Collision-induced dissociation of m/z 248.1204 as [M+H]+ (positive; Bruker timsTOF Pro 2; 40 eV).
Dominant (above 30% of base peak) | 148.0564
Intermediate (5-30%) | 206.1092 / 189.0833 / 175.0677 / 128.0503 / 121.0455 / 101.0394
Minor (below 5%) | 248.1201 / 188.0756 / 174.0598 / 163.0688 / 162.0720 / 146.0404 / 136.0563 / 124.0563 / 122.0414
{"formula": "C13H14FN3O", "groups": "amide, benzene ring, imidazole, aryl fluoride", "smiles": "CC(=O)NCc1cc(F)ccc1-n1ccnc1C"}
